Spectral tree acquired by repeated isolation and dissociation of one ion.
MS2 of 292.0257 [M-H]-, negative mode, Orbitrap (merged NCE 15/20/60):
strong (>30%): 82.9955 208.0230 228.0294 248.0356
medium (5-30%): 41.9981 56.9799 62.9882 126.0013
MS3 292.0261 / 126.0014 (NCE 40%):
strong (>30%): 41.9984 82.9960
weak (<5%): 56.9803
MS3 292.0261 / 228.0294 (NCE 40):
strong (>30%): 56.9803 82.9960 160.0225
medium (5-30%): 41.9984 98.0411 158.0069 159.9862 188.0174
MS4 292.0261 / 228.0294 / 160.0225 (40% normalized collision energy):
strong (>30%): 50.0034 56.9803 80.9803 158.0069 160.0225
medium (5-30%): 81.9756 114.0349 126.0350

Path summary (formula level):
C11H9F3NO3S-, minus C6H5F3O2 gives C5H4NOS-
C11H9F3NO3S-, minus CHFO2 gives C10H8F2NOS-, minus CH2F2O gives C9H6NS-
Which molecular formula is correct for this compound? C11H10F3NO3S. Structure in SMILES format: O=C(c1cccs1)N1CCC(C(=O)O)(C(F)(F)F)C1.
